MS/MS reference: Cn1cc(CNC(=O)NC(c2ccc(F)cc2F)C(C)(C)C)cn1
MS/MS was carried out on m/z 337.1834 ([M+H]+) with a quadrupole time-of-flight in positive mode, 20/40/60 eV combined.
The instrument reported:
       M/Z     I(rel)        ion
   68.0495          3
   83.0602         45    C4H7N2+
   95.0604         68    C5H7N2+
  101.0387          3
  110.0714          5    C5H8N3+
  121.0447          4
  127.0357         23    C7H5F2+
  138.0666         25   C6H8N3O+
  141.0513         15
  142.0498          4
  183.0982          3  C11H13F2+
  337.1836        100 C17H23F2N4O+
Ion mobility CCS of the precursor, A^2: 184.1
